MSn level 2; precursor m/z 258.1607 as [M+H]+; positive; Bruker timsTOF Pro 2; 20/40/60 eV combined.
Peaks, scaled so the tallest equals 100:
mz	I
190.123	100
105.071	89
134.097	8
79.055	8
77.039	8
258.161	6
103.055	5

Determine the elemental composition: C15H19N3O. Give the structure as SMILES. Cc1ccc(CC(=O)NCCCn2ccnc2)cc1.
